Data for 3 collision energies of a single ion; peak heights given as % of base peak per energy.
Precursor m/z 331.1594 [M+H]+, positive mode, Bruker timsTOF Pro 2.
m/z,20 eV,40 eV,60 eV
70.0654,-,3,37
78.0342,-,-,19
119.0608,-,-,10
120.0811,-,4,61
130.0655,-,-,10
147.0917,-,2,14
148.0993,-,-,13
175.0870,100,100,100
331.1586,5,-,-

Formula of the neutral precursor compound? C17H22N4OS
Structure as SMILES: CCc1nc(CN(C)C(=O)c2ccc(N3CCCC3)nc2)cs1
